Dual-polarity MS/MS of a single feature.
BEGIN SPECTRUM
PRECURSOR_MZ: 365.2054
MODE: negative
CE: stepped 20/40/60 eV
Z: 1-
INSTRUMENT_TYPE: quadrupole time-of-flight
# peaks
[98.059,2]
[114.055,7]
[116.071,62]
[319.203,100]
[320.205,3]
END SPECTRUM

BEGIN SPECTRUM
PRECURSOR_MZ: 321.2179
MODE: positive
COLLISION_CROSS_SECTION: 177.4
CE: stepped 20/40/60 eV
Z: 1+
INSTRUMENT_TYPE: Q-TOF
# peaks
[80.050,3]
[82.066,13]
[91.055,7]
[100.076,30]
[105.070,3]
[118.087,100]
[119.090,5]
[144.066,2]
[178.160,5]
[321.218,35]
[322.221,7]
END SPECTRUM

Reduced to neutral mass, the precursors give 320.2072 from 365.2054 as [M+HCOO]-; 320.2106 from 321.2179 as [M+H]+.
formula	C18H28N2O3
fragments	from the [M+H]+ precursor, 178.160 C12H20N+; 118.087 C5H12NO2+; 100.076 C5H10NO+; 91.055 C7H7+; 82.066 C5H8N+
smiles	N1(C(=O)NCC(Cc2ccccc2)C(C)C)CC(O)CC1CO
name	(2S,4S)-N-(2-benzyl-3-methylbutyl)-4-hydroxy-2-(hydroxymethyl)pyrrolidine-1-carboxamide
